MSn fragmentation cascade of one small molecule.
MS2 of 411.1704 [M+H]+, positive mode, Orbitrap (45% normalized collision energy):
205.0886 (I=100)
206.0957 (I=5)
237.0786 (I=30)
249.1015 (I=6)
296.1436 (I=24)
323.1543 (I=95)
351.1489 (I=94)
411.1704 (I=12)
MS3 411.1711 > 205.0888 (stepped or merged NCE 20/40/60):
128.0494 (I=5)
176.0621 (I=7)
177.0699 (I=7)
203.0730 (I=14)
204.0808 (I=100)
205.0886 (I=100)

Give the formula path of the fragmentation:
C26H23N2O3+ -(C11H12NO3)-> C15H11N+
Formula	C26H22N2O3
Smiles	COC(=O)C(Cc1ccccc1)NC(=O)c1cc(-c2ccccc2)nc2ccccc12
